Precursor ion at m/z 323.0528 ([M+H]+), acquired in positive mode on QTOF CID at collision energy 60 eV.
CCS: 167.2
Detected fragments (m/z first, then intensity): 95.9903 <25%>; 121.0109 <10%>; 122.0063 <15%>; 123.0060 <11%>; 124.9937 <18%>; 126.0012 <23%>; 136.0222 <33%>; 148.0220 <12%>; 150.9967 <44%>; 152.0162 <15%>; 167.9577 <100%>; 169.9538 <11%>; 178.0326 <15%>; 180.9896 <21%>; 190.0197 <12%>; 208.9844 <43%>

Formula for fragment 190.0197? C9H6N2OS+
Give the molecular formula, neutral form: C14H14N2O3S2
Anyone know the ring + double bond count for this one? 9
Candidate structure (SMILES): C=CCn1c(SC2CC(C)OC2=O)nc2ccsc2c1=O
